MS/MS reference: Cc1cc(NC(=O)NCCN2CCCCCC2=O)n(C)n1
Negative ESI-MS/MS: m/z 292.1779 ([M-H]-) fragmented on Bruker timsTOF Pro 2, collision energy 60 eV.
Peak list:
110.072 19 C5H8N3-
108.063 2
108.057 11 C5H6N3-
95.049 100 C6H7O-
81.046 6 C4H5N2-
Ion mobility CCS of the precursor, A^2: 175.4
